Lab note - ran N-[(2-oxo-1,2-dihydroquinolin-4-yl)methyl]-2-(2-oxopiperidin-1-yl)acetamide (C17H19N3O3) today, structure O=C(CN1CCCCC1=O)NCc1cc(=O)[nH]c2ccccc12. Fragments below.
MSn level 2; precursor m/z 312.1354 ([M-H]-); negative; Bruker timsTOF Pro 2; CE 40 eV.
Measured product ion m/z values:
strong (>30%): 173.0725 [C10H9N2O-]
medium (5-30%): 144.0460 [C9H6NO-] 146.0612 [C9H8NO-] 157.0536 [C10H7NO-] 171.0569 [C10H7N2O-] 199.0513 [C11H7N2O2-]
weak (<5%): 98.0613 [C5H8NO-] 116.0504 [C8H6N-] 158.0483 158.0611 [C10H8NO-] 312.1360 [C17H18N3O3-]
Collision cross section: 171.1
